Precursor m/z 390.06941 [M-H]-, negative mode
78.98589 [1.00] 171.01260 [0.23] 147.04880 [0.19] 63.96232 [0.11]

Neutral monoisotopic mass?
391.0759
Elemental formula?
C15H21NO7S2
Structural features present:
carboxylic acid; sulfone; methoxy; sulfonamide; benzene ring
Report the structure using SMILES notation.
COc1ccc(S(=O)(=O)N2CCCC(S(C)(=O)=O)CC2)cc1C(=O)O
Instrument:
Orbitrap ID-X
CE:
NCE 30
